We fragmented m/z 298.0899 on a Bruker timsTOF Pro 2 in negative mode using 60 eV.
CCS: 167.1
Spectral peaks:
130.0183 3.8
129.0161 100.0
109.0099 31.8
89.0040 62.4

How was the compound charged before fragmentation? [M-H]-. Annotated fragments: 129.0161 C6H3F2O-, 109.0099 C6H2FO-. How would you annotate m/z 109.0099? C6H2FO-. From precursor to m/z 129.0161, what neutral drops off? C8H11NO3. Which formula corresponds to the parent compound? C14H15F2NO4. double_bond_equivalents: 7. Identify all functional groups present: carboxylic acid, amide, benzene ring, aryl fluoride. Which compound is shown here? 2-{[1-(2,4-difluorophenoxy)propan-2-yl]carbamoyl}cyclopropane-1-carboxylic acid. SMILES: CC(COc1ccc(F)cc1F)NC(=O)C1CC1C(=O)O.
